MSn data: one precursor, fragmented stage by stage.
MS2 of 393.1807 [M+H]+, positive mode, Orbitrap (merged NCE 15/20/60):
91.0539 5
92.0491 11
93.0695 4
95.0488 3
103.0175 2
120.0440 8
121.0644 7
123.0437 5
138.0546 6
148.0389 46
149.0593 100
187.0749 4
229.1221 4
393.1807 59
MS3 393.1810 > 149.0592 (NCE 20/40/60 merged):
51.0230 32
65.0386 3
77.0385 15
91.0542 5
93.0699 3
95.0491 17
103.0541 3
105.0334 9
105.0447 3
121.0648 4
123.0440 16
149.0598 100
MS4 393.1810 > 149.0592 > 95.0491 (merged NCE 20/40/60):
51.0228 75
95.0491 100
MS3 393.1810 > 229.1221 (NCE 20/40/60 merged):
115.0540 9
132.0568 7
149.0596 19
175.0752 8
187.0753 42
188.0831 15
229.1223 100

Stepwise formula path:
C23H25N2O4+ -(C14H16N2O2)-> C9H9O2+ -(C3H2O)-> C6H7O+
C23H25N2O4+ -(C8H8N2O2)-> C15H17O2+
Q: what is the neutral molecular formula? C23H24N2O4. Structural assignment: NC(=O)c1cccc(C(=O)N2Cc3cc4c(cc3C3(CCCC3)C2)OCCO4)c1.
